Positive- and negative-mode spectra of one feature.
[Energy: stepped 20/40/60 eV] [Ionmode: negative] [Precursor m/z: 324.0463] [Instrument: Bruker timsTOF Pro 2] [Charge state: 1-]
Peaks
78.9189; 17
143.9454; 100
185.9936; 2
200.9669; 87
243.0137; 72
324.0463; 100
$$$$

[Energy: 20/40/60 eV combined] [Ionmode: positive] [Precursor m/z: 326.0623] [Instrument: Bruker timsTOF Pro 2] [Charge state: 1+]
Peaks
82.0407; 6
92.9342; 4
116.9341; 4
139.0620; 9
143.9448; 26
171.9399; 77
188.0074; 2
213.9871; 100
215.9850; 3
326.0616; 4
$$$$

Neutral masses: 325.0536 from 324.0463 as [M-H]-, 325.0550 from 326.0623 as [M+H]+.
{"formula": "C12H16BrN5O", "fragments": "from the [M+H]+ precursor, 213.9871 C8H9BrNO+; 171.9399 C5H3BrNO+; 143.9448 C4H3BrN+; 139.0620 C5H7N4O+; 82.0407 C3H4N3+", "smiles": "CC(C)n1cc(Br)cc1C(=O)N(C)Cc1nnc[nH]1"}
